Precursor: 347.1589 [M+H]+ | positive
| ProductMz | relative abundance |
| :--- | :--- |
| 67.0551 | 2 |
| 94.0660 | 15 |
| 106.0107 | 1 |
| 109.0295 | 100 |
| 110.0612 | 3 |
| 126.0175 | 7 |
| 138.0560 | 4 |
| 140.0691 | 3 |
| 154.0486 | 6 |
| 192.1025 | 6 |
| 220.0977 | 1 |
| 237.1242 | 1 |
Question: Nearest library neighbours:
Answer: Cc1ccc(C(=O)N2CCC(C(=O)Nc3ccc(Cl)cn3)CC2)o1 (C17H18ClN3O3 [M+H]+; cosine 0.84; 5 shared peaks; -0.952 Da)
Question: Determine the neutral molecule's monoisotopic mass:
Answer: 346.1504
Question: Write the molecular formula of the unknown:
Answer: C16H21F3N2O3
Question: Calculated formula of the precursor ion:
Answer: C16H22F3N2O3+
Question: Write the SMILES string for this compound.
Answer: C1CCN(C(=O)c2ccc(C)o2)CC1C(=O)N(CC)CC(F)(F)F
Question: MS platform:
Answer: Bruker timsTOF Pro 2
Question: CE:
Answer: 40 eV
Question: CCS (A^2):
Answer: 174.8
